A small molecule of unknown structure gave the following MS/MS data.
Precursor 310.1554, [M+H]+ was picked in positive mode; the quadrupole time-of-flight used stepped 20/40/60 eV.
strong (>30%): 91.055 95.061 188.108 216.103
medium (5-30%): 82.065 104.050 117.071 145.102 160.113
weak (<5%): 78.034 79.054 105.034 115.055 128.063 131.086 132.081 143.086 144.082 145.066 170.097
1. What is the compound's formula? C18H19N3O2
2. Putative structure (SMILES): O=C(Nc1ccncc1)C(c1ccccc1)N1CCCCC1=O
